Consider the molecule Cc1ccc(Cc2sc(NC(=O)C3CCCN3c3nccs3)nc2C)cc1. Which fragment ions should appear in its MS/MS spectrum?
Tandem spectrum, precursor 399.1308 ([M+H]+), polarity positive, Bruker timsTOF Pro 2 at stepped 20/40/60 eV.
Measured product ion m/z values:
mass=111.0015;height=3 mass=153.0486;height=100 mass=155.0447;height=5 mass=181.0435;height=38 mass=183.0402;height=2 mass=399.1315;height=8
CCS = 199.3
